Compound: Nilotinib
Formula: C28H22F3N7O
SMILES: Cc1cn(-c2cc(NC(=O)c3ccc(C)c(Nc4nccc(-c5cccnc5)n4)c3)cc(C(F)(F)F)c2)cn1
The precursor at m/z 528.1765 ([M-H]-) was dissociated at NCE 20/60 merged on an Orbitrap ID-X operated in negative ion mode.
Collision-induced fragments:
strong (>30%): 240.0747 [C11H9F3N3-] 528.1750 [C28H21F3N7O-]
medium (5-30%): 266.0538
weak (<5%): 157.0768 [C10H9N2-] 171.0674 [C9H7N4-] 213.0640 [C10H8F3N2-] 239.0433 [C11H6F3N2O-] 246.0477 261.1136 [C16H13N4-]
